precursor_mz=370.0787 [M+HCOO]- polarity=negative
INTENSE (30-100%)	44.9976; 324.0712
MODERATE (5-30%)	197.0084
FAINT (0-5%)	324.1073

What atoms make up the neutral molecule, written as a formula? C12H15ClF3N3O2. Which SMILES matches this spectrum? Cc1c(Cl)c(C(F)(F)F)nn1CC(=O)NCC1CCCO1. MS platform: Orbitrap ID-X. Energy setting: NCE 15%.
